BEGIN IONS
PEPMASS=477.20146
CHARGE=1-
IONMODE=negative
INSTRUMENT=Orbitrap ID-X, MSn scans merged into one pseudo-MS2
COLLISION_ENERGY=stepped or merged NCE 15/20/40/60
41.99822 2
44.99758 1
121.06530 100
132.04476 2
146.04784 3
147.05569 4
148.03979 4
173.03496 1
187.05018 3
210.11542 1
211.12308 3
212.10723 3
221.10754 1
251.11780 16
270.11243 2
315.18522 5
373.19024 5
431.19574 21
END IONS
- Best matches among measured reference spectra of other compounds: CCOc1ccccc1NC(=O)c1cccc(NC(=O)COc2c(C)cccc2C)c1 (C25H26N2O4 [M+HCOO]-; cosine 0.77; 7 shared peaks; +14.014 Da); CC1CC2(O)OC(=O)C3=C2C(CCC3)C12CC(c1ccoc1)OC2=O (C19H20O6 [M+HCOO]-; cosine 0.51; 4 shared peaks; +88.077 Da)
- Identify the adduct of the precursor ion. [M+HCOO]-
- Neutral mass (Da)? 432.2049
- Formula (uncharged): C26H28N2O4
- Proposed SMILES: Cc1cccc(C)c1OCC(=O)Nc1cccc(NC(=O)COc2c(C)cccc2C)c1
